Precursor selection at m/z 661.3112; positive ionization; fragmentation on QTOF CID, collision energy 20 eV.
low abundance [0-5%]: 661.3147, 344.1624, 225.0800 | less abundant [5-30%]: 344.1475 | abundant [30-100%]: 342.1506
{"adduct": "[2M+Na]+", "formula": "C18H25NO2S", "fragments": "342.1506 C18H25NNaO2S+, 225.0800 C9H16NNaO2S+", "smiles": "c1(C=CCS(=O)C(C)C(=O)N2CCC(C)CC2)ccccc1"}
